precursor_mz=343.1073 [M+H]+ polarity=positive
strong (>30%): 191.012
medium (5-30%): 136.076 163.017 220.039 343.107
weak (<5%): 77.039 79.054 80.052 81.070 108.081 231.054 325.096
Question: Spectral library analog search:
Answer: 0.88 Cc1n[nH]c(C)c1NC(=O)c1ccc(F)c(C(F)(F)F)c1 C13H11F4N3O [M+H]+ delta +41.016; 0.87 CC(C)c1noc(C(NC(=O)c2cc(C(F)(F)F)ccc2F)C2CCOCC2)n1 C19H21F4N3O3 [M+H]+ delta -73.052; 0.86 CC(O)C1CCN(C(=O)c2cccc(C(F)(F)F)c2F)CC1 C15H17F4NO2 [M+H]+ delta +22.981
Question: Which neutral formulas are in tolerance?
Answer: C16H14F4N2O2 (+2.6 ppm), C15H25Cl2FOS (+3.8 ppm), C21H17ClF2 (+3.9 ppm), C14H25ClFO2PS (+4.3 ppm); 90 CHNOPSFCl formulas within 10 ppm
Question: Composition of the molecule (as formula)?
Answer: C16H14F4N2O2
Question: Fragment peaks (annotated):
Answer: 325.096 C16H13F4N2O+, 220.039 C9H6F4NO+
Question: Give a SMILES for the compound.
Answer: O=C(NCc1noc2c1CCCC2)c1cc(C(F)(F)F)ccc1F
Question: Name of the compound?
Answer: 2-fluoro-N-[(4,5,6,7-tetrahydro-1,2-benzoxazol-3-yl)methyl]-5-(trifluoromethyl)benzamide
Question: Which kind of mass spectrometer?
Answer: Bruker timsTOF Pro 2
Question: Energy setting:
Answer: stepped 20/40/60 eV
Question: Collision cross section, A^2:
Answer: 176.5
